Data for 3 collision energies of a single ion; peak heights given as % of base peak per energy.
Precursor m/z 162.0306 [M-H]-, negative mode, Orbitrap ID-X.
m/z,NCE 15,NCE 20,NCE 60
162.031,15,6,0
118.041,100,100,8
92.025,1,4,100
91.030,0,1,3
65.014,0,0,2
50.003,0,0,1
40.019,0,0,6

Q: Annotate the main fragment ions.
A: 118.041 C6H4N3-
Q: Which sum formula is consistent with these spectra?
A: C7H5N3O2
Q: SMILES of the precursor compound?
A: c1nc2nccn2cc1C(=O)O
Q: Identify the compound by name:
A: IMIDAZO[1,2-A]PYRIMIDINE-6-CARBOXYLIC ACID
